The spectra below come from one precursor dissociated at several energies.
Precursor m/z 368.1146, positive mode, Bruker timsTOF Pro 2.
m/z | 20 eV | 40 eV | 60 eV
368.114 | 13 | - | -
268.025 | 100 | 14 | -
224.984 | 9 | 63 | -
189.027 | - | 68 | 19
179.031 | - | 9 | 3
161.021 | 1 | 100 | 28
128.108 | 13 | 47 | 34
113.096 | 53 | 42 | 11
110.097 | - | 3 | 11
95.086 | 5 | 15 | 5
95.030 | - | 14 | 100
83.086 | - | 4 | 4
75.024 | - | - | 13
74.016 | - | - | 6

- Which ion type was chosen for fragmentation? [M+H]+
- Peak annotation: 268.025 C9H9F3NO3S+; 224.984 C7H4F3O3S+; 161.021 C7H4F3O+; 128.108 C7H14NO+; 113.096 C7H13O+; 110.097 C7H12N+; 95.086 C7H11+
- Which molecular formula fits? C15H20F3NO4S
- Predicted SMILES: CN(CCC1CCOCC1)S(=O)(=O)c1cccc(OC(F)(F)F)c1
